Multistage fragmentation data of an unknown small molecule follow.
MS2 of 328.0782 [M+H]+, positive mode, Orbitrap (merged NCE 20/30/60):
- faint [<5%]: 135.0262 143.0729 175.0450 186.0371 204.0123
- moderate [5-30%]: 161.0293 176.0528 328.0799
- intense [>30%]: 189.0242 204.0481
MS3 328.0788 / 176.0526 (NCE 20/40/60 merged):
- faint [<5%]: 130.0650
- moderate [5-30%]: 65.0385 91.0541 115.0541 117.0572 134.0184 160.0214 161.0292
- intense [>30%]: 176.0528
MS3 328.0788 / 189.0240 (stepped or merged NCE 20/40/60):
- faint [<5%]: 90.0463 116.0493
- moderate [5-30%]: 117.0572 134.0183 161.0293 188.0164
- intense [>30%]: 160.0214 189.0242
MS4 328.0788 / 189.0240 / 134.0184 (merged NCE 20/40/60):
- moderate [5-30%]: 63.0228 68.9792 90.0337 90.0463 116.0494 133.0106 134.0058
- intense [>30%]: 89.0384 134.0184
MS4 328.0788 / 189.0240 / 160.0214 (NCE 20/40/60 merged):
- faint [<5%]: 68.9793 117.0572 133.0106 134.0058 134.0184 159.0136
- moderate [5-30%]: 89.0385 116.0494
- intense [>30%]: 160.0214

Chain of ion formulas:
C13H18N3O3S2+, minus C3H8N2O3S gives C10H10NS+
C13H18N3O3S2+, minus C3H11N2O2S gives C10H7NOS+, minus C2HNO gives C8H6S+
C13H18N3O3S2+, minus C3H11N2O2S gives C10H7NOS+, minus CHO gives C9H6NS+
formula: C13H17N3O3S2
smiles: Cc1ccc(C)n1-c1sccc1C(=O)NCCS(N)(=O)=O
